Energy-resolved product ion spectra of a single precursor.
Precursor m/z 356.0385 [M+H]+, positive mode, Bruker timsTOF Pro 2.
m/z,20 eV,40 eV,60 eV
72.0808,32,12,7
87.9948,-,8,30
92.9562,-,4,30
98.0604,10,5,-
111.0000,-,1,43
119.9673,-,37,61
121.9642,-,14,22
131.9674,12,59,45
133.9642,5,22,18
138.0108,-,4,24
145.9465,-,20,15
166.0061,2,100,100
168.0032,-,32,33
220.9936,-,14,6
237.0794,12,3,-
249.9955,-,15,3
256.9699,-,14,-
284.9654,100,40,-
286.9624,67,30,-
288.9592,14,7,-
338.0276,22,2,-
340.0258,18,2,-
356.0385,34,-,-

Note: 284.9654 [C11H7Cl2N2OS+] is the top peak at low CE, replaced by 166.0061 [C8H5ClNO+] once the energy is high.
formula	C15H15Cl2N3OS
smiles	O=C(c1cc(Cl)ccc1NCc1ncc(Cl)s1)N1CCCC1
